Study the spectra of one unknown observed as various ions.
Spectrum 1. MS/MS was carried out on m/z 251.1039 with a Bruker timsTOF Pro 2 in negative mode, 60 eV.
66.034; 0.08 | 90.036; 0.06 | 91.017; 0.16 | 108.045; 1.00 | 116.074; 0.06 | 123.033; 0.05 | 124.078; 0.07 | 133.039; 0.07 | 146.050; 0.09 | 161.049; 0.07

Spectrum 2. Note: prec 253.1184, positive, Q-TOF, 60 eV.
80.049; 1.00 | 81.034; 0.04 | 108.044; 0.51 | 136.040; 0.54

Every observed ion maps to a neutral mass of 252.1112 from 251.1039 as [M-H]-; 252.1111 from 253.1184 as [M+H]+.
Q: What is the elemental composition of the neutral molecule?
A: C12H16N2O4
Q: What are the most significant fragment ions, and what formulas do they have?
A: from the [M+H]+ precursor, 136.040 C7H6NO2+; 108.044 C6H6NO+; 81.034 C5H5O+; 80.049 C5H6N+
Q: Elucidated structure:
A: CCCN(CC(=O)O)C(=O)c1ccc(C)[nH]c1=O
